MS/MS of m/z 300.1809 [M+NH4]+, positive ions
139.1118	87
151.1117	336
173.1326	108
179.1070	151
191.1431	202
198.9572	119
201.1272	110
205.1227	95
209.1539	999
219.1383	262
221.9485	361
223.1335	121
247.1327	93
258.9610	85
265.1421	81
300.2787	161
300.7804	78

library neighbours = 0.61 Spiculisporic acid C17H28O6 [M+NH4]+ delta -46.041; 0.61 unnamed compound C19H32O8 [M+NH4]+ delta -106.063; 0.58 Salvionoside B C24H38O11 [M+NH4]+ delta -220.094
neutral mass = 282.1467
candidate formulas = C15H22O5 (+1.2 ppm), C13H24F2O2S (+2.0 ppm), C16H18N4O (-3.5 ppm), C8H20ClFN8 (-4.5 ppm), C9H23N4O4P (+4.9 ppm); 11 CHNOPSFCl formulas within 5 ppm
formula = C15H22O5
class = Lipids and lipid-like molecules > Prenol lipids > Terpene lactones
name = artemisinin
smiles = CC1CCC2C(C)C(=O)OC3OC4(C)CCC1C32OO4
main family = Asteraceae
instrument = Orbitrap ID-X
collision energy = NCE 15
